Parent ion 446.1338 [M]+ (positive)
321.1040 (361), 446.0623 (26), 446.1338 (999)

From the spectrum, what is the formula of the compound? C26H25NO2PS+
For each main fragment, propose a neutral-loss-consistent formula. 321.1040 C20H18O2P+
What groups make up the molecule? ester, benzene ring, thiazole
Tentative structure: Cc1ncsc1CCOC(=O)C[P+](c1ccccc1)(c1ccccc1)c1ccccc1
Which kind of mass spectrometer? Orbitrap ID-X
Collision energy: NCE 20%
